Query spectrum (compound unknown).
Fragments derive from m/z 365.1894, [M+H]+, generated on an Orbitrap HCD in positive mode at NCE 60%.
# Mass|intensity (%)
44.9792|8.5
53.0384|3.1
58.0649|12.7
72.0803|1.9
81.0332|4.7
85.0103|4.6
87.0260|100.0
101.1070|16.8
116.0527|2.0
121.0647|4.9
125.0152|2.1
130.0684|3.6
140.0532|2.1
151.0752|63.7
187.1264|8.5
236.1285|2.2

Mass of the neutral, [M+H]+ basis: 365.1894 - 1.0073 = 364.1821 Da
With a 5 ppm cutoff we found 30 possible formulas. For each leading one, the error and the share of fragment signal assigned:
C19H28N2O3S +0.2 ppm, 99%
C14H29ClN6OS +2.5 ppm, 99%
C16H29FN2O4S -3.0 ppm, 98%
C13H29N6O2PS +3.0 ppm, 99%
C12H25FN8O2S +4.4 ppm, 99%
Tied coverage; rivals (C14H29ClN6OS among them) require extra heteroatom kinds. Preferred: C19H28N2O3S, +0.2 ppm, RDBE 7.
Formulas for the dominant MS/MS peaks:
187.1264 C9H19N2S+, loss of C10H10O3
151.0752 C9H11O2+, loss of C10H18N2OS
121.0647 C8H9O+, loss of C11H20N2O2S; methoxybenzyl
101.1070 C5H13N2+, loss of C14H16O3S
87.0260 C4H7S+, loss of C15H22N2O3
58.0649 C3H8N+, loss of C16H21NO3S
44.9792 CHS+, loss of C18H28N2O3
Parts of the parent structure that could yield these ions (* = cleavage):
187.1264 *N1CCCN(C2CCSC2)CC1
151.0752 *Cc1ccc(OC)c(OC)c1
101.1070 *N1CCCN(*)CC1
87.0260 *C1CCSC1
Formula C19H28N2O3S - structure COc1ccc(CC(=O)N2CCCN(C3CCSC3)CC2)cc1OC.
